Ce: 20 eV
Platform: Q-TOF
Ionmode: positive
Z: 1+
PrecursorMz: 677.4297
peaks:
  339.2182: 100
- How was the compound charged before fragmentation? [2M+H]+
- What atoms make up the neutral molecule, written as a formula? C20H26N4O
- Can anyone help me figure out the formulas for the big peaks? 339.2182 C20H27N4O+
